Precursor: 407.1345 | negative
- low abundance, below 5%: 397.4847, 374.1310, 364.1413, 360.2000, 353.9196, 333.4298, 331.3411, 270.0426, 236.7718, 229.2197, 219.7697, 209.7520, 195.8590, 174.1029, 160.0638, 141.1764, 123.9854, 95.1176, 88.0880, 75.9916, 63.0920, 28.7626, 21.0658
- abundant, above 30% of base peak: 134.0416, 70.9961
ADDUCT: [M-H]-
CANDIDATE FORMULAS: C22H21FN4OS (-0.6 ppm), C13H30ClFN4O3S2 (-3.5 ppm), C22H24N4S2 (-6.0 ppm), C11H21FN10O4S (-8.4 ppm); 176 CHNOPSFCl formulas within 10 ppm
FORMULA: C22H21FN4OS
FRAGMENTS: 174.1029 C10H12N3-
SMILES: Cc1nc(Cc2ccc(F)cc2)sc1C(=O)NCCCc1nc2ccccc2[nH]1
INSTRUMENT: Bruker timsTOF Pro 2
COLLISION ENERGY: 60 eV
CCS: 210.9
